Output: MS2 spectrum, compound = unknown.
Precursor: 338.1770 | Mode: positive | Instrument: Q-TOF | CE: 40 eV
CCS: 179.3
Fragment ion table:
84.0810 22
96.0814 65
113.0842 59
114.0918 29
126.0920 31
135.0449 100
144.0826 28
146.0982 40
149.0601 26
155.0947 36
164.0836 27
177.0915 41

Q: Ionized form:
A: [M+H]+
Q: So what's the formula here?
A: C18H24FNO4
Q: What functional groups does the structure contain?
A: amide, alcohol, benzene ring, piperidine
Q: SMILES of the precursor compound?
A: CC1(C)Cc2cccc(OCC(=O)N3CCCC(F)(CO)C3)c2O1
